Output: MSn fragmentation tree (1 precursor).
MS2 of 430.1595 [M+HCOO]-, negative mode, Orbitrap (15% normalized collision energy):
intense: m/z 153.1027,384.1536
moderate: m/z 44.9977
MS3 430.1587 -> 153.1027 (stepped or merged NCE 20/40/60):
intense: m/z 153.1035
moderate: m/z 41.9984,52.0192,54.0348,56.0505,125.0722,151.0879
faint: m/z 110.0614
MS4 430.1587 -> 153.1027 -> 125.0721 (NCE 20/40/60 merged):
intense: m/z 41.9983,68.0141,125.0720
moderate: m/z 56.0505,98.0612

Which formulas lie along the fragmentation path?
C19H23F3N3O5- -(C11H10F3NO4)-> C8H13N2O- -(C2H4)-> C6H9N2O-
Formula: C18H22F3N3O3
Smiles: O=C(NC1CC1)C1CCCN1C(=O)NCCc1ccc(OC(F)(F)F)cc1
